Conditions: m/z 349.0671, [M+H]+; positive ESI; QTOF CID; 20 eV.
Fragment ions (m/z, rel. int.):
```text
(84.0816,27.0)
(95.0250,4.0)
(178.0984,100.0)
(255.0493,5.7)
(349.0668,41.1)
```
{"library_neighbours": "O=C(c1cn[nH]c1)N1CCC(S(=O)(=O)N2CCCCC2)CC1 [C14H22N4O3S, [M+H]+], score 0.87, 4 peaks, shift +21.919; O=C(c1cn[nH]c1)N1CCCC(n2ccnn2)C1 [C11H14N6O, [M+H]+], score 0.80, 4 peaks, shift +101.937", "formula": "C15H17BrN4O", "fragments": "255.0493 C11H16BrN2+, 178.0984 C9H12N3O+, 95.0250 C4H3N2O+, 84.0816 C5H10N+", "diagnostic_ions": "84.0816 = tetrahydropyridinium (piperidine type)", "rdbe": "9", "smiles": "C(=O)(c1cn[nH]c1)N1CCCC(Nc2cccc(Br)c2)C1", "name": "N-(3-bromophenyl)-1-(1H-pyrazole-4-carbonyl)piperidin-3-amine"}
